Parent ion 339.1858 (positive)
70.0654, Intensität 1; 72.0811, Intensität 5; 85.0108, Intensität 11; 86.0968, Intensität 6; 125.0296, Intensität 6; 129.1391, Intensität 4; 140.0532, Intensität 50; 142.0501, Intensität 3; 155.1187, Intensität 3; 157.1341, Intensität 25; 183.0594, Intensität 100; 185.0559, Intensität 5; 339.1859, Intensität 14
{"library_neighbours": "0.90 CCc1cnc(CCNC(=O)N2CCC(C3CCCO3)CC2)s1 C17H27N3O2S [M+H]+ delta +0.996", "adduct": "[M+H]+", "formula": "C16H26N4O2S", "smiles": "CCCN1CCCN(C(=O)NCCc2csc(CC)n2)CC1=O", "instrument": "Bruker timsTOF Pro 2", "collision_energy": "20/40/60 eV combined", "ccs": "179.6"}
